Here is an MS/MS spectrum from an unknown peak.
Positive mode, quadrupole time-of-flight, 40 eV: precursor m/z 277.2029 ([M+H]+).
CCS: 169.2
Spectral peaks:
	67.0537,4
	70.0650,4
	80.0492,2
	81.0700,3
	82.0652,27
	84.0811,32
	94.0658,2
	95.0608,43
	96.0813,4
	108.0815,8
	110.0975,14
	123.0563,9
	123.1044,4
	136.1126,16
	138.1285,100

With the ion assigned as [M+H]+, the free molecule has mass 277.2029 - 1.0073 = 276.1956.
How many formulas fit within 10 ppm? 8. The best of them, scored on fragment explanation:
C12H25FN4O2 -1.9 ppm, 70%
C15H24N4O +2.2 ppm, 100%
C13H29N2O2P -3.8 ppm, 70%
C12H28N4OS -10.0 ppm, 70%
Consensus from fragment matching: C15H24N4O (+2.2 ppm error, RDBE 6).
My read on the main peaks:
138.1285 C9H16N+, loss of C6H9N3O
136.1126 C9H14N+, loss of C6H11N3O
95.0608 C5H7N2+, loss of C10H18N2O
84.0811 C5H10N+, loss of C10H15N3O; tetrahydropyridinium (piperidine type)
82.0652 C5H8N+, loss of C10H17N3O
Observed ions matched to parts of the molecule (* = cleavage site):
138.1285 *C1CCN(CC(=C)C)CC1
136.1126 *C1CCN(CC(=C)C)CC1
95.0608 *Cc1cnn(C)c1
Confirmed: C=C(C)CN1CCC(NC(=O)Cc2cnn(C)c2)CC1 (C15H24N4O).
